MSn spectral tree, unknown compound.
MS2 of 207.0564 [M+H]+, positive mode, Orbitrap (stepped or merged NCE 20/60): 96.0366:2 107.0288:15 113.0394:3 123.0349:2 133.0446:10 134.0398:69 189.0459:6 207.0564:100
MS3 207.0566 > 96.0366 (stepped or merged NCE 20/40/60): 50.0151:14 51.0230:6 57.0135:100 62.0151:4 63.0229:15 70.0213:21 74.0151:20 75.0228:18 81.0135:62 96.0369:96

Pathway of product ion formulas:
C10H8FN2O2+ -(C4H3N2O2)-> C6H5F+
Formula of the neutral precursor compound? C10H7FN2O2
What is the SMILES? O=C(O)c1cc(-c2ccc(F)cc2)n[nH]1
